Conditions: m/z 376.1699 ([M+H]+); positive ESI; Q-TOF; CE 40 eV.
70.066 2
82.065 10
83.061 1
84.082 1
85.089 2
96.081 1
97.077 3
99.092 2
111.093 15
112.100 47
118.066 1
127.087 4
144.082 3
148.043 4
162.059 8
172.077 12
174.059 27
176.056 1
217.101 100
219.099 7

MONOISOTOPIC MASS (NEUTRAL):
375.1617
Elemental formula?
C19H25N3O3S
Write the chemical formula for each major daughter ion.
174.059 C7H12NO2S+, 172.077 C11H10NO+, 112.100 C6H12N2+, 111.093 C6H11N2+, 82.065 C5H8N+
Enter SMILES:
c1(CN2CCCN(S(=O)(=O)C3CC3)CC2)cc(-c2ccc(C)cc2)no1
